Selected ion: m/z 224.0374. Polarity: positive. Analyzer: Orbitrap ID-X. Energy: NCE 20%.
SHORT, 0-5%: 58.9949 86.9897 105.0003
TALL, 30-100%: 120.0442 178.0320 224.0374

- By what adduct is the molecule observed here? [M+H]+
- What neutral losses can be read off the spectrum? CH2O2 (formic acid (or H2O + CO)) to 178.0320
- Determine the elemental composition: C10H9NO3S
- Canonical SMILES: c1ccc(C2=NC(C(=O)O)CS2)c(O)c1
- Proper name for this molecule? Dihydroaeruginoic acid
